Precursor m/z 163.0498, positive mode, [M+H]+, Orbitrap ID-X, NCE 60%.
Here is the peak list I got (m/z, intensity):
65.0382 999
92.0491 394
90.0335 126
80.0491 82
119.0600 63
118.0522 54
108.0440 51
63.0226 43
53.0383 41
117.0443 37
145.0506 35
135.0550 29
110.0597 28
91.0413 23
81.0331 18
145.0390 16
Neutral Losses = CO2 (carbon dioxide) to 119.0600, CH2O2 (formic acid (or H2O + CO)) to 117.0443
Formula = C8H6N2O2
Smiles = O=C(O)c1ccc2[nH]ncc2c1
Name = 1H-indazole-5-carboxylic Acid
